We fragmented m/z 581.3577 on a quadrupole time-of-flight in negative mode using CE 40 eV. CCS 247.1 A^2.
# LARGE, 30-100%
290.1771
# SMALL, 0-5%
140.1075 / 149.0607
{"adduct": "[2M-H]-", "formula": "C17H25NO3", "groups": "amide, phenol, alcohol, benzene ring", "smiles": "O=C(NC(CO)Cc1ccc(O)cc1)C1CCCCCC1", "name": "N-[(2S)-1-hydroxy-3-(4-hydroxyphenyl)propan-2-yl]cycloheptanecarboxamide"}
